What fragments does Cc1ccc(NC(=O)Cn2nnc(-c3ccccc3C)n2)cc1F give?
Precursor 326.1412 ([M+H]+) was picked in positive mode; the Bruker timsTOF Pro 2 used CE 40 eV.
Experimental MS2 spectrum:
|ProductMz|abundance (%)|label|
|:-:|:-:|:-:|
|138.0720|100|C8H9FN+|
|118.0657|19|C8H8N+|
|111.0610|13|C7H8F+|
|109.0451|8|C7H6F+|
|166.0668|7|C9H9FNO+|
|124.0564|7|C7H7FN+|
|123.0610|6||
|91.0545|6|C7H7+|
|110.0527|5|C7H7F+|
|151.0435|3||
|117.0577|3||
|116.0498|2|C8H6N+|
|136.0560|2|C8H7FN+|
